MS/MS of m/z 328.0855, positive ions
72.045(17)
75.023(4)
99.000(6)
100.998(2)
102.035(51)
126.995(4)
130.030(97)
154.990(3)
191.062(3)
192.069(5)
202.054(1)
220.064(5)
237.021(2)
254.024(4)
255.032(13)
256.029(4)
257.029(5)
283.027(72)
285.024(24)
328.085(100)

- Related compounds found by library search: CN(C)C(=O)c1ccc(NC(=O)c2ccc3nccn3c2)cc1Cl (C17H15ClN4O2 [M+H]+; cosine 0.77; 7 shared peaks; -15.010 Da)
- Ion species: [M+H]+
- What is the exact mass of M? 327.0775
- Formulas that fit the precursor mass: C12H17ClF3N3S (-0.5 ppm), C17H14ClN3O2 (+2.4 ppm), C15H10F5N3 (-3.9 ppm), C10H16F2N3O5P (-4.1 ppm), C13H20Cl2FNO3 (-6.7 ppm); 73 CHNOPSFCl formulas within 10 ppm
- What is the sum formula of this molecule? C17H14ClN3O2
- Unsaturation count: 12
- Functional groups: amide; nitrile; benzene ring; aryl chloride
- Elucidated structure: CN(C)C(=O)c1cc(NC(=O)c2cccc(C#N)c2)ccc1Cl
- Which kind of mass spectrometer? Bruker timsTOF Pro 2
- Energy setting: stepped 20/40/60 eV
- Collision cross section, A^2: 184.6
